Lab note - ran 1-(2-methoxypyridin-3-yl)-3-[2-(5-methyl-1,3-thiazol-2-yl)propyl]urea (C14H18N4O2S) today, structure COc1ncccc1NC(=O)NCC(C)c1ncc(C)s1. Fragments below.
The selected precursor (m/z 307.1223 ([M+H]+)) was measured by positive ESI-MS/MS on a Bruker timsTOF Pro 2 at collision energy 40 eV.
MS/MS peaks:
73.0106 (11), 100.0212 (2, C4H6NS+), 110.0477 (16, C5H6N2O+), 112.0216 (8, C5H6NS+), 125.0714 (13, C6H9N2O+), 126.0375 (4, C6H8NS+), 127.0452 (13, C6H9NS+), 128.0532 (33, C6H10NS+), 136.0272 (8, C6H4N2O2+), 140.0534 (100, C7H10NS+), 142.0493 (5), 151.0507 (15, C7H7N2O2+), 157.0802 (4, C7H13N2S+), 183.0592 (31, C8H11N2OS+)
Ion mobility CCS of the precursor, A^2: 171.1
